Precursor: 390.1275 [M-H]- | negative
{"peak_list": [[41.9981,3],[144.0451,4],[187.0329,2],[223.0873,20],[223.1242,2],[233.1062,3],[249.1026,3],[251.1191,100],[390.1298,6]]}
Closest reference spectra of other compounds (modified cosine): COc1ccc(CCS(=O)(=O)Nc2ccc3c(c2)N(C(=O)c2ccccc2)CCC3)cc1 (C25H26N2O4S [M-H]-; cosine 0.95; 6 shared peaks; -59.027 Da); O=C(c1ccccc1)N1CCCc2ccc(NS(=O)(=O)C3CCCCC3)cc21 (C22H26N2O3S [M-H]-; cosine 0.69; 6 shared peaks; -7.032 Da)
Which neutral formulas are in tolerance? C13H27ClFN3O5S (+1.0 ppm), C22H21N3O2S (-1.7 ppm), C15H18FN9OS (+2.2 ppm), C20H15F2N7 (-2.4 ppm), C14H28ClF2N3OS2 (+4.4 ppm); 64 CHNOPSFCl formulas within 5 ppm
Elemental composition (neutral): C22H21N3O2S
Give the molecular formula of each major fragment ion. 251.1191 C16H15N2O-, 223.0873 C14H11N2O-, 144.0451 C9H6NO-
Total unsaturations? 14
Write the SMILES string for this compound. O=C(NCc1cccs1)Nc1ccc2c(c1)N(C(=O)c1ccccc1)CCC2
Instrument: Orbitrap ID-X
Which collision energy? merged NCE 20/30/60
